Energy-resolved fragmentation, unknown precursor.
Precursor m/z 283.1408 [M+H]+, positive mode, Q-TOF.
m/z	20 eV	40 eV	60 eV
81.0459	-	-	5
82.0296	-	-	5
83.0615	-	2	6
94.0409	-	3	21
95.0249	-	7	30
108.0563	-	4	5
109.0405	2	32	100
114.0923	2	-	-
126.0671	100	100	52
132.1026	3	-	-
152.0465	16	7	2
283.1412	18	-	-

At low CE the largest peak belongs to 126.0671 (C5H8N3O+); by high CE, 109.0405 (C5H5N2O+) is largest.
1. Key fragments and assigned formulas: 152.0465 C6H6N3O2+; 126.0671 C5H8N3O+; 109.0405 C5H5N2O+; 95.0249 C4H3N2O+; 94.0409 C4H4N3+
2. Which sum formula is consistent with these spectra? C12H18N4O4
3. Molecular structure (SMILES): COc1nccc(NC(=O)NCC2(O)CCOCC2)n1
4. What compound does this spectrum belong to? 1-[(4-hydroxyoxan-4-yl)methyl]-3-(2-methoxypyrimidin-4-yl)urea
